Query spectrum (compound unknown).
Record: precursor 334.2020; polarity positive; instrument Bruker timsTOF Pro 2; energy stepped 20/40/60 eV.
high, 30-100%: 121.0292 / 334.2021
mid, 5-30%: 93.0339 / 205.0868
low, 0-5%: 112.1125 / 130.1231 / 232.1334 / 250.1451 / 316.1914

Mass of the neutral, [M+H]+ basis: 334.2020 - 1.0073 = 333.1947 Da
Exam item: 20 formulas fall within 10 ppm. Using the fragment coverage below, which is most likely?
C12H27N7O2S +0.1 ppm, 100%
C19H27NO4 +2.1 ppm, 100%
C17H29F2NOS +2.8 ppm, 36%
C10H26F3N7S +7.4 ppm, 67%
Parsimony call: C19H27NO4 (+2.1 ppm, RDBE 7) beats C12H27N7O2S, which covers the fragments equally but needs more heteroatom kinds.
Fragments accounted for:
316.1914 C19H26NO3+, loss of water (H2O)
205.0868 C12H13O3+, loss of C7H15NO
121.0292 C7H5O2+, loss of C12H23NO2
112.1125 C7H14N+, loss of C12H14O4
93.0339 C6H5O+, loss of C13H23NO3
For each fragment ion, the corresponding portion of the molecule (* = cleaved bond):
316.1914 *C1CCN(C(=O)c2ccc(OC3CCOCC3)cc2)CC1(C)C
205.0868 *C(=O)c1ccc(OC2CCOCC2)cc1
121.0292 *Oc1ccc(C(*)=O)cc1
112.1125 *C1CCN(*)CC1(C)C
The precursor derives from 3,3-dimethyl-1-[4-(oxan-4-yloxy)benzoyl]piperidin-4-ol (C19H27NO4), SMILES c1(C(=O)N2CCC(O)C(C)(C)C2)ccc(OC2CCOCC2)cc1.
